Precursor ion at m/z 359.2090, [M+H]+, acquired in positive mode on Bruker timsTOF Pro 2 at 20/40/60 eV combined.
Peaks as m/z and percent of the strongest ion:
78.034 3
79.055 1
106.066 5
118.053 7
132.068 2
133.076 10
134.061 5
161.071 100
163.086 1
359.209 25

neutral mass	358.2005
precursor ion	C19H27N4O3+
fragments	161.071 C9H9N2O+, 133.076 C8H9N2+, 118.053 C7H6N2+
formula	C19H26N4O3
rdbe	9
groups	amide; aniline nitrogen; pyridine; piperidine
smiles	NC(=O)C1CCC(C2CCN(C(=O)c3ccc(NC4CC4)nc3)CC2)O1
